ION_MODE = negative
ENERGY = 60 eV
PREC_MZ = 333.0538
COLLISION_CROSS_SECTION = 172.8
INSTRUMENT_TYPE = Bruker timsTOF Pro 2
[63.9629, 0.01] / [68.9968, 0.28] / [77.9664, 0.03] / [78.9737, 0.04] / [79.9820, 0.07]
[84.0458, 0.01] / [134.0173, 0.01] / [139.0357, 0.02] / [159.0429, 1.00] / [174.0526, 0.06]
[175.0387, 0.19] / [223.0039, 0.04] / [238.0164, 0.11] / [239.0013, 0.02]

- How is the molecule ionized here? [M-H]-
- what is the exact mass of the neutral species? 334.0599
- What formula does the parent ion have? C13H12F3N2O3S-
- Formula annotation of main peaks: 238.0164 C8H7F3NO2S-, 159.0429 C8H6F3-, 79.9820 H2NO2S-, 78.9737 HNO2S-, 77.9664 NO2S-, 68.9968 CF3-
- Formula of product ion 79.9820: H2NO2S-
- Determine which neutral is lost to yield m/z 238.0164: C5H5NO
- Empirical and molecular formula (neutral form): C13H13F3N2O3S
- Sum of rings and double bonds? 7
- Key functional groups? aniline nitrogen, sulfonamide, benzene ring, trifluoromethyl
- Structure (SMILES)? Cc1noc(NS(=O)(=O)c2ccc(CC(F)(F)F)cc2)c1C
